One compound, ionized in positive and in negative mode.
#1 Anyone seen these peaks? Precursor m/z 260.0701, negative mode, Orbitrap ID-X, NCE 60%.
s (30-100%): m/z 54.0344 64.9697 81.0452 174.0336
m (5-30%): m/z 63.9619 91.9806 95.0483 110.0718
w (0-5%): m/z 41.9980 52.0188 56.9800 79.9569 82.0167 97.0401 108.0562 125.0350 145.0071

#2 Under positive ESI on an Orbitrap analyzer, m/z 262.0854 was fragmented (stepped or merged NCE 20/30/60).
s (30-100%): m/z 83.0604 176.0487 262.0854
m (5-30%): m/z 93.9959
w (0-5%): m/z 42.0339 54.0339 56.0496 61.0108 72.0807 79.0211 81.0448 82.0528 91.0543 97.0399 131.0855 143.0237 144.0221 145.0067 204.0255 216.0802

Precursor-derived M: 261.0774 from 260.0701 as [M-H]-, 261.0781 from 262.0854 as [M+H]+.
Formula: C9H15N3O4S
Fragments: from the [M-H]- precursor, 174.0336 C5H8N3O2S-, 81.0452 C4H5N2-, 64.9697 HO2S-, 63.9619 O2S-, 54.0344 C3H4N-
Smiles: Cn1nccc1S(=O)(=O)N(C)C(C)(C)C(=O)O
